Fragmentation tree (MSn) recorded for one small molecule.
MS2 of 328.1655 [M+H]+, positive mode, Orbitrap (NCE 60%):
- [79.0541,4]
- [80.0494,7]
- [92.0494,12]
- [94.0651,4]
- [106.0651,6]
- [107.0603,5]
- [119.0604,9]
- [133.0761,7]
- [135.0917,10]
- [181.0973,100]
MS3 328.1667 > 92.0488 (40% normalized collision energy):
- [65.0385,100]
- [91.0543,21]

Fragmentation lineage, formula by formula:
C18H22N3O3+ -(C12H16N2O3)-> C6H6N+
Formula	C18H21N3O3
Smiles	COc1ccc(C)cc1NC(=O)c1cc(N2CCOCC2)ccn1
